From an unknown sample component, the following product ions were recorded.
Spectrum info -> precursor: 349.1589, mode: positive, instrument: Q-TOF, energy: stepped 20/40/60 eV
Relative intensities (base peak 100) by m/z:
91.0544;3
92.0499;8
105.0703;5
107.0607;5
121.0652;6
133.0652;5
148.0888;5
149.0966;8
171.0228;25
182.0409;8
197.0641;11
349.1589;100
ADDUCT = [M+H]+
FORMULA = C18H24N2O3S
SMILES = c1cc(C(C)(C)C)cc(S(=O)(=O)NCc2ccccn2)c1OCC
